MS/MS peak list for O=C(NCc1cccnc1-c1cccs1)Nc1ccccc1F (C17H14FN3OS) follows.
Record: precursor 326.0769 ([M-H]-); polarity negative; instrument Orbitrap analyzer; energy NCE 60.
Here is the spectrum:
110.0404 100
90.0342 7
160.0216 5
